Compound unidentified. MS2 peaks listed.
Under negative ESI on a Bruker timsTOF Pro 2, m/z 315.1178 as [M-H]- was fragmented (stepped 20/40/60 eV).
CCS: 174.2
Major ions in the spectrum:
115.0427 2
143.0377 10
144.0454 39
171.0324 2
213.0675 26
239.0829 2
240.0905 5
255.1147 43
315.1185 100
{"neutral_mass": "316.1245", "precursor_ion": "C17H19N2O2S-", "fragments": "255.1147 C15H15N2O2-; 240.0905 C14H12N2O2-; 213.0675 C12H9N2O2-; 144.0454 C9H6NO-; 143.0377 C9H5NO-", "formula": "C17H20N2O2S", "rdbe": "9", "groups": "amide, thioether, benzene ring, pyridine", "smiles": "CC(C)C1CN(C(=O)c2c[nH]c3ccccc3c2=O)CCS1"}
